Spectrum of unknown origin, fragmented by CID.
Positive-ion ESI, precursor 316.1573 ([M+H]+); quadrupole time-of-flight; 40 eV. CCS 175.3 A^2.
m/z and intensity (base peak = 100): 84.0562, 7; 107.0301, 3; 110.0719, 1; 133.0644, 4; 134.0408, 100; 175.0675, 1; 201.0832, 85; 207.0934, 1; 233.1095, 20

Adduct [M+H]+ -> M = 316.1573 - 1.0073 = 315.1500 Da
Mass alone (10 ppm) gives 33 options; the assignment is C16H18FN5O, error +1.5 ppm, RDBE 10.
Reading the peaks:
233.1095 C13H14FN2O+, loss of C3H5N3
201.0832 C12H10FN2+, loss of C4H9N3O
134.0408 C8H5FN+, loss of C8H14N4O
107.0301 C7H4F+, loss of C9H15N5O
84.0562 C3H6N3+, loss of C13H13FN2O
Annotated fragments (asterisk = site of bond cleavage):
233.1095 *C1CC(OC)CN1Cc1ccc(C#N)c(F)c1
201.0832 *C1CC(*)N(Cc2ccc(C#N)c(F)c2)C1
134.0408 *Cc1ccc(C#N)c(F)c1
107.0301 *Cc1ccc(*)c(F)c1
ID: COC1CC(c2nc(C)n[nH]2)N(Cc2ccc(C#N)c(F)c2)C1  FORMULA: C16H18FN5O
Note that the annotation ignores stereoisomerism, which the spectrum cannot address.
